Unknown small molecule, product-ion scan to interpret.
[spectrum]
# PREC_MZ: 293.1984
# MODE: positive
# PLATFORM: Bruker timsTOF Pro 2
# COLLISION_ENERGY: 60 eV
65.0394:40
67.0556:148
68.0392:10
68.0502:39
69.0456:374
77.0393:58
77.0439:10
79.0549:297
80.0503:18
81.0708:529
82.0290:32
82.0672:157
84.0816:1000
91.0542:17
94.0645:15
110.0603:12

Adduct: [M+H]+
Formula: C15H24N4O2
Smiles: O=C(NC1CCC(O)CC1)N1CCC(n2ccnc2)CC1
